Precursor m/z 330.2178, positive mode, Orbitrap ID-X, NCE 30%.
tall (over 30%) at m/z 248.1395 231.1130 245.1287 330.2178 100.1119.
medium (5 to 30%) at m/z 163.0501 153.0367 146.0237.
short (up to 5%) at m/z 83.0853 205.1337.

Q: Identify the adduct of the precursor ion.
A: [M+H]+
Q: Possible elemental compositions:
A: C19H27N3O2 (+0.6 ppm), C16H28FN3O3 (-2.9 ppm), C14H28ClN7 (+3.2 ppm), C14H27F4N3O (+4.6 ppm); 13 CHNOPSFCl formulas within 5 ppm
Q: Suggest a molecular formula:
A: C19H27N3O2
Q: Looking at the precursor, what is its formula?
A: C19H28N3O2+
Q: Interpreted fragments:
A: 248.1395 C13H18N3O2+, 245.1287 C14H17N2O2+, 231.1130 C13H15N2O2+
Q: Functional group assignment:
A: amide; urea; benzene ring; piperidine
Q: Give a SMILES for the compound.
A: C1CCCCC1NC(=O)Nc1cccc(C(=O)N2CCCCC2)c1
Q: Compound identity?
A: N-cyclohexyl-N'-[3-(1-piperidinylcarbonyl)phenyl]urea
